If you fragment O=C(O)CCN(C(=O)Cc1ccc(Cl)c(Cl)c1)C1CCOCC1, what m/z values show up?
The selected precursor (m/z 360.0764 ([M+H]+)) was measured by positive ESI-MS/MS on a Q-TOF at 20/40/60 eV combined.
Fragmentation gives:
strong (>30%): 114.092 [C6H12NO+] 158.977 [C7H5Cl2+] 174.113 [C8H16NO3+] 258.009 [C11H10Cl2NO2+] 276.020 [C11H12Cl2NO3+] 342.066 [C16H18Cl2NO3+]
medium (5-30%): 102.056 [C4H8NO2+] 360.078 [C16H20Cl2NO4+]
CCS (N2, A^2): 179.9
